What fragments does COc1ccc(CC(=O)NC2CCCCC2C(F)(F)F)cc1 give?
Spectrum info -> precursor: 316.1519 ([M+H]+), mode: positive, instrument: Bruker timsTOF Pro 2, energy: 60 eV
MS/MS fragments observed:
- BIG PEAKS [> 30 %]: 121.0652
- MID-SIZE PEAKS [5–30 %]: 91.0544 109.0452 77.0390 78.0464 111.0608
- SMALL PEAKS [≤ 5 %]: 95.0291 106.0417 103.0357
CCS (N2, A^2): 168.5
